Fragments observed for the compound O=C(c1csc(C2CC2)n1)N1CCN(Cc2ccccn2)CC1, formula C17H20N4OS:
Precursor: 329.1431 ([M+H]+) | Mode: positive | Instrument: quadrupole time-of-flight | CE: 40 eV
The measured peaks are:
peak	M/Z	RelativeIntensity	label
1	92.0497	6	C6H6N+
2	97.0111	5
3	124.0223	8	C6H6NS+
4	135.0923	9	C8H11N2+
5	151.0330	26	C7H7N2S+
6	152.0171	100	C7H6NOS+
7	195.0593	44	C9H11N2OS+
8	197.0549	2
9	221.0751	16	C11H13N2OS+
10	286.1008	5	C15H16N3OS+
11	311.1325	5	C17H19N4S+
Ion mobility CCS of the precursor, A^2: 183.0
